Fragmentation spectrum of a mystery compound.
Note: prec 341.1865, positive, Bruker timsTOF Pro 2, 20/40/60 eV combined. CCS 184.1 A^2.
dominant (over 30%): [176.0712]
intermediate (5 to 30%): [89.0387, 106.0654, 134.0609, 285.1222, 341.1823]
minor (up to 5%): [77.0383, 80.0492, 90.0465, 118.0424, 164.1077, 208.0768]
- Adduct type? [M+H]+
- exact_mass_neutral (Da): 340.1787
- Which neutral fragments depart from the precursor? C4H8 (butene) to 285.1222
- What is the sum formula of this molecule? C20H24N2O3
- What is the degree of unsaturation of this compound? 10
- 2D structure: CC(=O)NCc1ccc(C(=O)Nc2cc(C(C)(C)C)ccc2O)cc1
